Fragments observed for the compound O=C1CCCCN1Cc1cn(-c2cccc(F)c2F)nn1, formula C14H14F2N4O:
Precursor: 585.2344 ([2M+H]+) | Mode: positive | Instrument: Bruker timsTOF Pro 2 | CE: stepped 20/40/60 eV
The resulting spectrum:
# tall (30-100%)
293.121 [C14H15F2N4O+]
# medium (5-30%)
137.084
# short (0-5%)
82.066 [C5H8N+] 126.093 182.041 184.056
